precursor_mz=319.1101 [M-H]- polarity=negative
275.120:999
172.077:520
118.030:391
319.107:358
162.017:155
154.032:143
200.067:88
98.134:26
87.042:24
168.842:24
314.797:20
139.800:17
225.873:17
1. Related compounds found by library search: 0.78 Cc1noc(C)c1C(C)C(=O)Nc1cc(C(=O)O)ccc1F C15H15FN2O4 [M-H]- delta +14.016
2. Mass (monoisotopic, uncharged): 320.1172
3. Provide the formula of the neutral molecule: C16H17FN2O4
4. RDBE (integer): 9
5. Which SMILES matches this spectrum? c1(F)ccc(C(=O)O)cc1NC(=O)Cc1c(CC)noc1CC
6. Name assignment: 3-[2-(3,5-diethyl-1,2-oxazol-4-yl)acetamido]-4-fluorobenzoic acid
7. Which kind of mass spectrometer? Bruker timsTOF Pro 2
8. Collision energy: 20 eV
9. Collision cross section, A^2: 182.9
